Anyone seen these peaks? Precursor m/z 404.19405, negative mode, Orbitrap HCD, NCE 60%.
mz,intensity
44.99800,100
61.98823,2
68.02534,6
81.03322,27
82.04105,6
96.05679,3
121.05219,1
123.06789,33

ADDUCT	[M+HCOO]-
NEUTRAL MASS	359.1957
FORMULA	C18H25N5O3
SMILES	COc1ccc(CC(C)CNC(=O)N2CCn3cnnc3C2)cc1OC
